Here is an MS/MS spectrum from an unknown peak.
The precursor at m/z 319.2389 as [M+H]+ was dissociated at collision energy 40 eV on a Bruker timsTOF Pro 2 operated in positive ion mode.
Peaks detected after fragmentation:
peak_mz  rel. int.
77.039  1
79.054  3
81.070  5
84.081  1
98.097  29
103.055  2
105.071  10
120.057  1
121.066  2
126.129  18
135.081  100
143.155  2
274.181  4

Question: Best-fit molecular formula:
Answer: C19H30N2O2
Question: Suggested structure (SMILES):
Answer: COc1ccccc1C(C)CC(=O)NC1CCCCC1N(C)C
Question: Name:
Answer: N-[2-(dimethylamino)cyclohexyl]-3-(2-methoxyphenyl)butanamide
